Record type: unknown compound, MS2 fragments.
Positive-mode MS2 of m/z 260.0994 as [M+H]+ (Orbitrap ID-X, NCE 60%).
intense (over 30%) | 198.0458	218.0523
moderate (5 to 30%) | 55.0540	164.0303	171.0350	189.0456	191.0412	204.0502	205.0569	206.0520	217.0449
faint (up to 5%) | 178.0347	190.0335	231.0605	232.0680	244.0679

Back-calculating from [M+H]+, 260.0994 - 1.0073 yields a neutral mass of 259.0921 Da.
Entry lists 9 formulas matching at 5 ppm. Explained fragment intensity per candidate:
C8H19ClFN3OS -0.1 ppm, 93%
C14H11F2N3 +0.1 ppm, 96%
C7H19FN3O2PS +0.6 ppm, 91%
C9H17N5S2 -1.6 ppm, 68%
C6H15F2N5O2S +2.6 ppm, 92%
Fragment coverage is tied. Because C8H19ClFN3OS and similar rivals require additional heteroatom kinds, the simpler C14H11F2N3 is chosen (+0.1 ppm; RDBE 10).
Interpreting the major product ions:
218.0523 C11H6F2N3+, loss of C3H6
217.0449 C11H5F2N3+, loss of C3H7
206.0520 C10H6F2N3+, loss of C4H6
204.0502 C11H6F2N2+, loss of C3H6N
198.0458 C11H5FN3+, loss of C3H7F
191.0412 C10H5F2N2+, loss of C4H7N
171.0350 C10H4FN2+, loss of C4H8FN
164.0303 C9H4F2N+, loss of C5H8N2
55.0540 C4H7+, loss of C10H5F2N3
Parts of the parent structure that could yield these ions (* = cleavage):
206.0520 *N(*)c1c(C#N)cnc2c(F)cc(F)cc12
191.0412 *c1c(C#N)cnc2c(F)cc(F)cc12
164.0303 *c1cnc2c(F)cc(F)cc2c1*
55.0540 *CCCC*
These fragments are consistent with 6,8-difluoro-4-(pyrrolidin-1-yl)quinoline-3-carbonitrile, C14H11F2N3 (N#Cc1cnc2c(F)cc(F)cc2c1N1CCCC1).
